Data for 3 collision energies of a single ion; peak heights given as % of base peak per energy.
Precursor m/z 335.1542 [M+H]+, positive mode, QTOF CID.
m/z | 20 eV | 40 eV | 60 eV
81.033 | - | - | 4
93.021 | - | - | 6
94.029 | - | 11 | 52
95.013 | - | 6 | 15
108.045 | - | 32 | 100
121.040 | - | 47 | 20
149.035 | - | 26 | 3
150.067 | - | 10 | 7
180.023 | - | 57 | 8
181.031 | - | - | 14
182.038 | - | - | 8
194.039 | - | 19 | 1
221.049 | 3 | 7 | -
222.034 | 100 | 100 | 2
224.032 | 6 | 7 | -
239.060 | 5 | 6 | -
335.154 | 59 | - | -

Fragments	222.034 C9H8N3O2S+; 194.039 C8H8N3OS+; 180.023 C7H6N3OS+; 150.067 C7H8N3O+
Formula	C16H22N4O2S
Smiles	Cn1c(SCC(=O)NC2CCCCCC2)nnc1-c1ccco1
